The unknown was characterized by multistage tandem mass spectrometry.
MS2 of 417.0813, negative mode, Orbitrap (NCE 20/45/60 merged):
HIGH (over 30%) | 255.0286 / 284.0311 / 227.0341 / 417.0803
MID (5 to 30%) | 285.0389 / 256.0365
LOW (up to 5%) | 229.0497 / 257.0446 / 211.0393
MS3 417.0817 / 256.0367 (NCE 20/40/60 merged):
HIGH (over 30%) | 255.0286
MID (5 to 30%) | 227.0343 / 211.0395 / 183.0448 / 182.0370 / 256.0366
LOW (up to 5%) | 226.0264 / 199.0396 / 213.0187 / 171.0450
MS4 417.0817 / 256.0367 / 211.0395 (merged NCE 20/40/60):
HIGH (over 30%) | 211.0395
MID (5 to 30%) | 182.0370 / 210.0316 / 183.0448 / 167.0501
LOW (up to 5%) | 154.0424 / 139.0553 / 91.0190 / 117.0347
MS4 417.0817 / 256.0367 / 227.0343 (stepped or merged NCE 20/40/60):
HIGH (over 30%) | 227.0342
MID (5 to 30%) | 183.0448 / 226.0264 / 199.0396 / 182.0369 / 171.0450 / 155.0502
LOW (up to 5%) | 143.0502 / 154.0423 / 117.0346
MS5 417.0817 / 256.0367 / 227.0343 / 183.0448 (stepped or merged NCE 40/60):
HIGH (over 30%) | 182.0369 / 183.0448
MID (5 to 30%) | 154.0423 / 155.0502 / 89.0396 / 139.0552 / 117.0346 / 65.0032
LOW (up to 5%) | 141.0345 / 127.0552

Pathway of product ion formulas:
C20H17O10-, minus C6H9O5 gives C14H8O5-, minus CHO2 gives C13H7O3-
C20H17O10-, minus C6H9O5 gives C14H8O5-, minus CHO gives C13H7O4-, minus CO2 gives C12H7O2-
Q: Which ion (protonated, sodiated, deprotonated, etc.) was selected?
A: [M-H]-
Q: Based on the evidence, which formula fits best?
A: C20H18O10
Q: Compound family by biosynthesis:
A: Shikimates and Phenylpropanoids / Flavonoids
Q: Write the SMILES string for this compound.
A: O=c1c(OC2OCC(O)C(O)C2O)c(-c2ccc(O)cc2)oc2cc(O)cc(O)c12
